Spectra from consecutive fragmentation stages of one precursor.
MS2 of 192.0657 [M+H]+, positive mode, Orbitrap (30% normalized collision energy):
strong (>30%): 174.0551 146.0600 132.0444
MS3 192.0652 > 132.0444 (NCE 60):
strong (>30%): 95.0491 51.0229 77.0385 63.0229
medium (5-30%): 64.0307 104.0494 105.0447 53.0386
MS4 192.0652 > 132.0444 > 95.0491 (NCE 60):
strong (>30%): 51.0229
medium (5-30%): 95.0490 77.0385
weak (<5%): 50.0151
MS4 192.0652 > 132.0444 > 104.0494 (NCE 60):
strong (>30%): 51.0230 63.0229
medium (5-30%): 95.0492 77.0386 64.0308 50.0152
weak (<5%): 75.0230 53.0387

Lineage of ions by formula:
C10H10NO3+ -(C2H4O2)-> C8H6NO+ -(CO)-> C7H6N+
1. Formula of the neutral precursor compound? C10H9NO3
2. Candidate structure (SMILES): O=C(O)CCc1nc2ccccc2o1
